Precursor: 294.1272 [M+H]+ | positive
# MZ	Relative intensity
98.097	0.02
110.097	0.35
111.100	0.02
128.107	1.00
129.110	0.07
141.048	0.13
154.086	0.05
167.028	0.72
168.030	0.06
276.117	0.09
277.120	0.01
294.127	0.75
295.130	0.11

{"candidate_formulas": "C14H19N3O2S (+0.4 ppm), C9H20ClN7S (+3.3 ppm), C15H20NO3P (+6.3 ppm), C6H18ClF2N7O2 (+7.1 ppm), C14H16FN3O3 (+8.0 ppm); 28 CHNOPSFCl formulas within 10 ppm", "formula": "C14H19N3O2S", "fragments": "276.117 C14H18N3OS+; 167.028 C7H7N2OS+; 141.048 C6H9N2S+; 128.107 C7H14NO+; 110.097 C7H12N+", "groups": "alcohol; urea; thioether; pyridine; piperidine", "smiles": "CSc1ccc(NC(=O)N2CCCC3CC32CO)nc1", "instrument": "Bruker timsTOF Pro 2", "collision_energy": "20 eV", "ccs": "168.3"}
